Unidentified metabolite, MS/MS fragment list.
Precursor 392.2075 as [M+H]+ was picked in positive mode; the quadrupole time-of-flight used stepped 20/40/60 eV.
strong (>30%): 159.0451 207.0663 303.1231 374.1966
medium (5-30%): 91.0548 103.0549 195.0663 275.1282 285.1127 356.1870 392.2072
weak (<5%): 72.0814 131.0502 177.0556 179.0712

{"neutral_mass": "391.1995", "precursor_ion": "C21H30NO6+", "neutral_losses": "H2O (water) to 374.1966, H4O2 (two waters) to 356.1870", "diagnostic_ions": "91.0548 = benzyl/tropylium", "formula": "C21H29NO6", "groups": "lactone, amide, phenol, alcohol, methoxy, benzene ring", "smiles": "COc1c(C)c2c(c(O)c1CC=C(C)CCC(=O)NCC(C)(C)O)C(=O)OC2"}
